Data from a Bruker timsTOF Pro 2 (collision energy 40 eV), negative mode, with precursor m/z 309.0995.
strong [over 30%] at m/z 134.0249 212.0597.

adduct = [M-H]-
formula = C16H14N4O3
smiles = Cc1nnc(COc2ccc(NC(=O)c3ccncc3)cc2)o1
name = N-{4-[(5-methyl-1,3,4-oxadiazol-2-yl)methoxy]phenyl}pyridine-4-carboxamide
